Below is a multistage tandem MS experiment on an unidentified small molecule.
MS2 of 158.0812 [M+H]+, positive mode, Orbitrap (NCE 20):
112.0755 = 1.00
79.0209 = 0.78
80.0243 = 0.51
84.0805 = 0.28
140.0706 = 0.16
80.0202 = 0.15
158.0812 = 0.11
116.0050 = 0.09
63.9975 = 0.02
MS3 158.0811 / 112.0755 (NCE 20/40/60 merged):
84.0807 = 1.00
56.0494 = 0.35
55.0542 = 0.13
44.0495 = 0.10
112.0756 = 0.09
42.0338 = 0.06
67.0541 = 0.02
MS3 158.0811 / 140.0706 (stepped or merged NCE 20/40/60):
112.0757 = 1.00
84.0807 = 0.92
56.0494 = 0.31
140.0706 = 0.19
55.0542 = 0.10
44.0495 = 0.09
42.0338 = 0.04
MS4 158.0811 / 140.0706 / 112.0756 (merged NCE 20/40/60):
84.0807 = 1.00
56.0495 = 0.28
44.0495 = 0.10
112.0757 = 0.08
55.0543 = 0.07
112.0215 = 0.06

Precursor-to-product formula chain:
C7H12NO3+, minus CH2O2 gives C6H10NO+
C7H12NO3+, minus H2O gives C7H10NO2+, minus CO gives C6H10NO+
{"formula": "C7H11NO3", "smiles": "O=C(O)CN1CCCCC1=O", "name": "(2-oxopiperidin-1-yl)acetic acid"}
